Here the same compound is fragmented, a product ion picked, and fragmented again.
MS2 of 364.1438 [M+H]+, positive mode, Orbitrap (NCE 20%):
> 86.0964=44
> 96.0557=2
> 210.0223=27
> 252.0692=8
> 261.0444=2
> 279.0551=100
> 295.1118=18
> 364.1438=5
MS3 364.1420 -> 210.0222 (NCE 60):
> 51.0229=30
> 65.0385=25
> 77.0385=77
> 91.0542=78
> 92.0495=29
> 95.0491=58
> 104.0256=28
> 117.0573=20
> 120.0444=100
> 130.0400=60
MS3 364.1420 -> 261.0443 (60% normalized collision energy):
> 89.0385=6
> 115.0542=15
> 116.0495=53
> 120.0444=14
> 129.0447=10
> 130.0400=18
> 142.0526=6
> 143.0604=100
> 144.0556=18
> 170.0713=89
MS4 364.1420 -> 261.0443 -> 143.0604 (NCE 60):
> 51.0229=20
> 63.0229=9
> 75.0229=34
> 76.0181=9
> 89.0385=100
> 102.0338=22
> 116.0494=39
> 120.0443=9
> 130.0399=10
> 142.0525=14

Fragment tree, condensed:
C16H22N5O3S+ -(C7H14N4)-> C9H8NO3S+
C16H22N5O3S+ -(C5H13NO)-> C11H9N4O2S+
{"formula": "C16H21N5O3S", "smiles": "O=C(NCCn1cncn1)c1ccccc1S(=O)(=O)N1CCCCC1"}
